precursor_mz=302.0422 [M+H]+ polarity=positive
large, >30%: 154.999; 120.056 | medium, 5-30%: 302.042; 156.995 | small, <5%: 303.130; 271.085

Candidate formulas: C7H13Cl2N5O4 (+1.5 ppm), C14H11N3OS2 (+1.9 ppm), C6H7F4N7OS (-6.5 ppm); 62 CHNOPSFCl formulas within 10 ppm
Formula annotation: C14H11N3OS2
Which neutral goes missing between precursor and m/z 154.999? C7H5N3O
Structural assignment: N#Cc1cnccc1NC(=O)C1SCCc2sccc21
MS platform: Bruker timsTOF Pro 2
Energy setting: 20 eV
CCS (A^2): 168.8
